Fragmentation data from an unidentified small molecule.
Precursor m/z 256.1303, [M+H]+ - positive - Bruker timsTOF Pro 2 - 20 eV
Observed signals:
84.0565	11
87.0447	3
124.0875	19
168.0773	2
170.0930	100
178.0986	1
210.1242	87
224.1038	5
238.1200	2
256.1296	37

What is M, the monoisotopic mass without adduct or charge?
255.1219
Which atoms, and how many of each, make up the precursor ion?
C11H18N3O4+
Which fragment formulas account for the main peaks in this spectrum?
224.1038 C10H14N3O3+, 210.1242 C10H16N3O2+, 170.0930 C7H12N3O2+, 124.0875 C6H10N3+, 87.0447 C4H7O2+, 84.0565 C3H6N3+
Which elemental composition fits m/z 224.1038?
C10H14N3O3+
What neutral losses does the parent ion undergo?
CH4O (methanol) to 224.1038, CH2O2 (formic acid (or H2O + CO)) to 210.1242
Proposed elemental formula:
C11H17N3O4
Note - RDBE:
5
Can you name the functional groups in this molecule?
carboxylic acid; amide; methoxy; pyrazole
Best-matching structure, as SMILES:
c1c(NC(=O)CCOC)cnn1C(C)(C)C(=O)O
